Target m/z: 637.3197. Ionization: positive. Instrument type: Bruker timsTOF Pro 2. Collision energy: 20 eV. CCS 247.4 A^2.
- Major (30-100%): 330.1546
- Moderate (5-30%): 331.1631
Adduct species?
[2M+Na]+
Deduce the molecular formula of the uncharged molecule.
C14H21N5O3
Main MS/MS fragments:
330.1546 C14H21N5NaO3+
